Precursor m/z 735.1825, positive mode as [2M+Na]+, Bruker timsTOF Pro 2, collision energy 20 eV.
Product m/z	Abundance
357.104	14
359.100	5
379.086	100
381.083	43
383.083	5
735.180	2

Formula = C16H21ClN2O3S
